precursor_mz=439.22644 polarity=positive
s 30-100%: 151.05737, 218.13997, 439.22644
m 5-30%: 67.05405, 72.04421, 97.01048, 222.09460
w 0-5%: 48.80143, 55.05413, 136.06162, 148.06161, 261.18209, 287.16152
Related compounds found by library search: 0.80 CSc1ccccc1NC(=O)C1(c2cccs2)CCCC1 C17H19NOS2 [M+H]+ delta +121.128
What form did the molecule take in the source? [M+H]+
Which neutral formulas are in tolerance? C25H31ClN4O (+1.2 ppm), C12H32F2N8O5S (+1.6 ppm), C23H30N6OS (-2.3 ppm), C19H32F2N2O7 (+3.2 ppm), C15H31FN8O4S (+4.3 ppm); 63 CHNOPSFCl formulas within 5 ppm
Deduce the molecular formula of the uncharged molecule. C23H30N6OS
Formula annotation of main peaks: 222.09460 C12H16NOS+; 218.13997 C11H16N5+; 151.05737 C9H11S+
Rings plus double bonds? 12
Canonical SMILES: O=C(NCCn1ncc2c(N3CCCCCC3)ncnc21)C1(c2cccs2)CCCC1
Instrument: Orbitrap ID-X
Which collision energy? merged NCE 20/45/60
